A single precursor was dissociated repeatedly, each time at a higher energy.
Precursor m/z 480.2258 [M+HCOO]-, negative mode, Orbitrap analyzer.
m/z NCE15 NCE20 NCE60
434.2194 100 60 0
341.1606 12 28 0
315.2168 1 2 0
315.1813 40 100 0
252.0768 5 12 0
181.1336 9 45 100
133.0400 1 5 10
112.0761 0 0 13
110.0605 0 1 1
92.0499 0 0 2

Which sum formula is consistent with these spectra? C24H29N5O3. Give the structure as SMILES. O=C(Nc1ccccc1)Nc1ccc(NC(=O)N2CCCC(C(=O)NCC3CC3)C2)cc1. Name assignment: N3-(CYCLOPROPYLMETHYL)-N1-{4-[(PHENYLCARBAMOYL)AMINO]PHENYL}PIPERIDINE-1,3-DICARBOXAMIDE.
